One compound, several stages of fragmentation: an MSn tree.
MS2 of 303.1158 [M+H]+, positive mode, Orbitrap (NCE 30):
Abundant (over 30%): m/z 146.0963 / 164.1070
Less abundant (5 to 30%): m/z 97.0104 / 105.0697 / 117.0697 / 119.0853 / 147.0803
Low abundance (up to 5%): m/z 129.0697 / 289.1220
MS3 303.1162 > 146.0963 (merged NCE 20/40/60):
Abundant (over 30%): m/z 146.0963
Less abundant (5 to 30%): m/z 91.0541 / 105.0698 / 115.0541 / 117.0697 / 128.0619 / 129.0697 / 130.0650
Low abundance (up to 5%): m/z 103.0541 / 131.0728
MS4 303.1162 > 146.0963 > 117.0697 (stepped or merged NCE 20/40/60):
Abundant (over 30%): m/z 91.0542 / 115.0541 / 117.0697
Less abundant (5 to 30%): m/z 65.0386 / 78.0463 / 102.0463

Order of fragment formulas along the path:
C16H19N2O2S+ -(C6H7NO2S)-> C10H12N+ -(CH3N)-> C9H9+
Formula	C16H18N2O2S
Smiles	O=C(NCc1cccs1)NCC1Cc2ccccc2CO1
